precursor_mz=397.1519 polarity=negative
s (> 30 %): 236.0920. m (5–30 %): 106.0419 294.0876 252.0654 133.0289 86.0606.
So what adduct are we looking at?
[M-H]-
Which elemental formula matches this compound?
C20H22N4O5
What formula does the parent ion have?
C20H21N4O5-
Is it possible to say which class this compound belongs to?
Depsides and depsidones
Report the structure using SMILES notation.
CN(C)C(=O)COC(=O)Cc1ccc(OC(=O)c2ccc(N=C(N)N)cc2)cc1
Substance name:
Camostat Mesilate
Instrument:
Orbitrap ID-X
Which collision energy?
NCE 30%
